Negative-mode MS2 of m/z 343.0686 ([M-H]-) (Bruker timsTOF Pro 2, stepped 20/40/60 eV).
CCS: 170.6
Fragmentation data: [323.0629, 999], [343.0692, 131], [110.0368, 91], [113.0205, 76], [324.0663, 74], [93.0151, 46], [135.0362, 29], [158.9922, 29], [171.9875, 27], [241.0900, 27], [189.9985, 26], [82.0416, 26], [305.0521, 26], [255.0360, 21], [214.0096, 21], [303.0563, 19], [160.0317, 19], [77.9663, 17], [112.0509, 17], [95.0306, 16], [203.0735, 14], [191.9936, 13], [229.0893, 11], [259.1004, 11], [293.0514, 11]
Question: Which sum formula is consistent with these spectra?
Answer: C13H14F2N4O3S
Question: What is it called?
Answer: 2,4-difluoro-N-[(2R,3S)-2-(3-methyl-1H-1,2,4-triazol-5-yl)oxolan-3-yl]benzene-1-sulfonamide
Question: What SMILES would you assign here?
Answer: Cc1n[nH]c(C2OCCC2NS(=O)(=O)c2ccc(F)cc2F)n1
